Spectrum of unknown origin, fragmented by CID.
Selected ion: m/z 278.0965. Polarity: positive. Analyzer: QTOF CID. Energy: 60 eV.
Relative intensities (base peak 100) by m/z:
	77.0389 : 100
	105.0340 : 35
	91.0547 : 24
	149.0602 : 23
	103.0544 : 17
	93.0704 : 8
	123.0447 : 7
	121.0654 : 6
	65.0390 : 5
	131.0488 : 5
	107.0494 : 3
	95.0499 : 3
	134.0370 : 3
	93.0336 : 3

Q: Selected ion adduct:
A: [M+H]+
Q: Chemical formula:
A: C13H15N3O2S
Q: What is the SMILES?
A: CCc1nsc(NCc2cccc3c2OCCO3)n1
